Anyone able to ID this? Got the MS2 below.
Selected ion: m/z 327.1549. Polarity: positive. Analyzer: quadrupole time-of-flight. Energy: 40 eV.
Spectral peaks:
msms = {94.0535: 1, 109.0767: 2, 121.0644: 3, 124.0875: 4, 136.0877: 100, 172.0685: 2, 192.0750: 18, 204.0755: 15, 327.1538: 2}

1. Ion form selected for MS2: [M+H]+
2. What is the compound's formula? C14H17F3N6
3. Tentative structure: CCc1cc(NCc2nnc3n2CCC(C(F)(F)F)C3)ncn1
